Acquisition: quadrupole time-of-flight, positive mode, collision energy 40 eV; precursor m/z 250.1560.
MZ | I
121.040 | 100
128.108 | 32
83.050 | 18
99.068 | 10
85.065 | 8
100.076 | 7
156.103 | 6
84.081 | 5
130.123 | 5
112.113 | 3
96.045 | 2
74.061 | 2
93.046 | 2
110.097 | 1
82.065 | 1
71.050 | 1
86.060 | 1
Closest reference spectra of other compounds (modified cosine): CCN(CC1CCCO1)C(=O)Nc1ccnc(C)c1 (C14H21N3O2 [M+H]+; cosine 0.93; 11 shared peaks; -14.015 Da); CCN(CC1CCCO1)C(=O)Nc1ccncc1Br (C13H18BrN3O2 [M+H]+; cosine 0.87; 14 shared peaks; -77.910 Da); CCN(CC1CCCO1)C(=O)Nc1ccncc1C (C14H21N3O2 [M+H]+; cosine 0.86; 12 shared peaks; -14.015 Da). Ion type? [M+H]+. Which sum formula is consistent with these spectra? C13H19N3O2. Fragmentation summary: 128.108 C7H14NO+; 121.040 C6H5N2O+; 99.068 C5H9NO+; 85.065 C5H9O+; 83.050 C5H7O+. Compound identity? 3-ethyl-3-[(oxolan-2-yl)methyl]-1-(pyridin-4-yl)urea. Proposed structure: CCN(CC1CCCO1)C(=O)Nc1ccncc1.
